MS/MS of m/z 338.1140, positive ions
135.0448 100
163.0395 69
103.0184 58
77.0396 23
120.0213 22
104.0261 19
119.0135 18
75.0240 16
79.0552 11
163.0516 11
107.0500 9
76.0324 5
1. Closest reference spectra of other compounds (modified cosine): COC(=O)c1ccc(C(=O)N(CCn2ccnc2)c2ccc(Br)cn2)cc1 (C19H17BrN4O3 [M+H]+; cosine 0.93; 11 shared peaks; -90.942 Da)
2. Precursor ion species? [M+H]+
3. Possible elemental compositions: C11H20F4NO4P (+0.3 ppm), C10H17ClFN7O3 (+0.5 ppm), C18H15N3O4 (+1.4 ppm), C16H12FN7O (-6.0 ppm), C9H22F2N3O4PS (+9.1 ppm); 69 CHNOPSFCl formulas within 10 ppm
4. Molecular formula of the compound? C18H15N3O4
5. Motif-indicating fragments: 77.0396 = phenyl
6. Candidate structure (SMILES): COC(=O)c1ccc(C(=O)Nc2ccc(-c3nnco3)cc2C)cc1
7. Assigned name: methyl 4-{[2-methyl-4-(1,3,4-oxadiazol-2-yl)phenyl]carbamoyl}benzoate
8. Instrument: Bruker timsTOF Pro 2
9. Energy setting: 60 eV
10. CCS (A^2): 188.4
